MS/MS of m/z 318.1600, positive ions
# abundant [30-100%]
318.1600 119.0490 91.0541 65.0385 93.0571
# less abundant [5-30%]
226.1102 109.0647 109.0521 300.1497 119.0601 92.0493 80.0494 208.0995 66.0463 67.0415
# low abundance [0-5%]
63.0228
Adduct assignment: [M+H]+. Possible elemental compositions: C20H19N3O (-0.3 ppm), C8H22F2N7O2P (-4.2 ppm), C13H16FN9 (+4.6 ppm); 15 CHNOPSFCl formulas within 5 ppm. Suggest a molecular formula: C20H19N3O. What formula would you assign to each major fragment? 300.1497 C20H18N3+; 226.1102 C14H14N2O+; 119.0490 C8H7O+; 93.0571 C6H7N+; 91.0541 C7H7+. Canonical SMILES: c1(NCc2cccnc2)ccc(NC(=O)c2cccc(C)c2)cc1. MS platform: Orbitrap ID-X, MSn scans merged into one pseudo-MS2. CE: stepped or merged NCE 20/40/45/60.
